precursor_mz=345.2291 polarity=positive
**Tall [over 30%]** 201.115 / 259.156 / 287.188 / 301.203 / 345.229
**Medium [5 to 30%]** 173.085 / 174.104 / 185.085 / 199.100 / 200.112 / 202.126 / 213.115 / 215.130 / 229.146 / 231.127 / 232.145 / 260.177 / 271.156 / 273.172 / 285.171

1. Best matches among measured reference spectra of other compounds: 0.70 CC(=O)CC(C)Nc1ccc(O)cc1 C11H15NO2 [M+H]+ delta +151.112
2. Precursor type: [M+H]+
3. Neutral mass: 344.2212
4. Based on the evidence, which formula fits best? C19H28N4O2
5. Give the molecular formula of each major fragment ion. 301.203 C17H25N4O+, 287.188 C16H23N4O+, 259.156 C14H19N4O+, 229.146 C13H17N4+, 201.115 C11H13N4+
6. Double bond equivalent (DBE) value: 8
7. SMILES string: Cc1cc(N2CCCOC(C)C2)c(C#N)c(N2CCCOC(C)C2)n1
8. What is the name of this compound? 6-methyl-2,4-bis(2-methyl-1,4-oxazepan-4-yl)pyridine-3-carbonitrile
9. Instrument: Bruker timsTOF Pro 2
10. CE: 40 eV
11. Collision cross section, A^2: 185.3
